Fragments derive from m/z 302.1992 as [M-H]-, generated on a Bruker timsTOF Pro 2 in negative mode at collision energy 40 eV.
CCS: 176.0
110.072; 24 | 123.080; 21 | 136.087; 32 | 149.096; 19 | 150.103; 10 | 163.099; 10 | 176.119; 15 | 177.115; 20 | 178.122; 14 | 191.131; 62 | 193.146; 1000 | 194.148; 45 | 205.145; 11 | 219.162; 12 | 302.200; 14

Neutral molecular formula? C16H25N5O. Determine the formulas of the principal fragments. 193.146 C10H17N4-, 191.131 C10H15N4-, 136.087 C7H10N3-. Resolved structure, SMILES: Cc1noc(C)c1CN1CCCCC1c1n[nH]c(C(C)C)n1.
